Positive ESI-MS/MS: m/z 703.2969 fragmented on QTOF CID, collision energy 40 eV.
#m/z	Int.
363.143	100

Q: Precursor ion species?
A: [2M+Na]+
Q: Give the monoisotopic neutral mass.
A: 340.1535
Q: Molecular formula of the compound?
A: C18H20N4O3
Q: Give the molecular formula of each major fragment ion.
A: 363.143 C18H20N4NaO3+
